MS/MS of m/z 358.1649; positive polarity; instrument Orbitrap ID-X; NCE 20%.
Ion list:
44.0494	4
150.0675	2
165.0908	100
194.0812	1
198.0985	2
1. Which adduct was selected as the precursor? [M+H]+
2. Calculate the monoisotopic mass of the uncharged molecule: 357.1576
3. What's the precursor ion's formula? C20H24NO5+
4. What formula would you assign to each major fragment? 165.0908 C10H13O2+, 44.0494 C2H6N+
5. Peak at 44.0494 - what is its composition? C2H6N+
6. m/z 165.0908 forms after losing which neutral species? C10H11NO3
7. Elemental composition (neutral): C20H23NO5
8. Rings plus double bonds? 10
9. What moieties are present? carboxylic acid; amide; methoxy; benzene ring
10. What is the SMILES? COc1ccc(OC)c(C(C)NC(=O)CCc2ccc(C(=O)O)cc2)c1
